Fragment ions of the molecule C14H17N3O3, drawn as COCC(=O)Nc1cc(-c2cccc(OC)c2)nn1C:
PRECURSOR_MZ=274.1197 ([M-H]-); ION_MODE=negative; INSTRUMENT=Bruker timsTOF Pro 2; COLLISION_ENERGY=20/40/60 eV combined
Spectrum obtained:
118.0299 4
156.0324 5
171.0442 16
186.0670 4
187.0746 8
199.0391 20
202.0985 6
214.0623 67
259.0965 14
274.1200 100
CCS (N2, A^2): 172.2
